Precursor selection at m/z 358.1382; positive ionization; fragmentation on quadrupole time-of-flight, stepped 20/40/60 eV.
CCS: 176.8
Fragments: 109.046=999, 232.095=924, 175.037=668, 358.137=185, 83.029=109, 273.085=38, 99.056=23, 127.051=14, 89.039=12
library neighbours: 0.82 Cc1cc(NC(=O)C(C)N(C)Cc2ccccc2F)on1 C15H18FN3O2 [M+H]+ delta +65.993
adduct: [M+H]+
formula: C16H18F3N3O3
smiles: CCC(NCc1ccccc1OC(F)(F)F)C(=O)Nc1cc(C)on1
name: N-(5-methyl-1,2-oxazol-3-yl)-2-({[2-(trifluoromethoxy)phenyl]methyl}amino)butanamide
